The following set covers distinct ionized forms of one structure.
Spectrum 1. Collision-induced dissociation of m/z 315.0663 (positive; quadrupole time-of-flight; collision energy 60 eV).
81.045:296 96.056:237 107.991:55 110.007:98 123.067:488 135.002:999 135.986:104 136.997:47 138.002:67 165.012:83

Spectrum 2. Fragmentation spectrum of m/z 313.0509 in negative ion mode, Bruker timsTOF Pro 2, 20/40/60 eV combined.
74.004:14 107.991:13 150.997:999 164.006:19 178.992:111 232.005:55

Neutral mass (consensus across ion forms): 314.0590 from 315.0663 as [M+H]+, 314.0582 from 313.0509 as [M-H]-
Q: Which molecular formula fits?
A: C13H10N6O2S
Q: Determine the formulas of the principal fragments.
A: from the [M-H]- precursor, 232.005 C9H4N4O2S-, 150.997 C6H3N2OS-
Q: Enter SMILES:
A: O=c1c2ccsc2ncn1Cc1nc(Cn2cccn2)no1
